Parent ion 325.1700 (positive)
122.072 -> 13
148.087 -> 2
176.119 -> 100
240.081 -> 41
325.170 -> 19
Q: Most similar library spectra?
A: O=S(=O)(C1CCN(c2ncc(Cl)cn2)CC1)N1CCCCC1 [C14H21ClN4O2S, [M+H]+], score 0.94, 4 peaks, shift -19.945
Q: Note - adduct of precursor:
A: [M+H]+
Q: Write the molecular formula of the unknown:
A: C15H24N4O2S
Q: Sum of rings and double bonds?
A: 6
Q: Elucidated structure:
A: N1(S(=O)(=O)C2CCN(c3ncc(C)cn3)CC2)CCCCC1
Q: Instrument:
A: Bruker timsTOF Pro 2
Q: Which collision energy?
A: 20 eV
Q: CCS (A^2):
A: 174.6
